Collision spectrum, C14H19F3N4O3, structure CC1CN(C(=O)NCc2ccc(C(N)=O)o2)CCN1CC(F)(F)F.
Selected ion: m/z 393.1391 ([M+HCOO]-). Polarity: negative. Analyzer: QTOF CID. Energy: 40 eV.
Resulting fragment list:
121.077 16
165.031 100
175.089 13
256.130 6
327.127 91
347.135 47
348.131 8
Ion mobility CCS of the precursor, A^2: 182.5
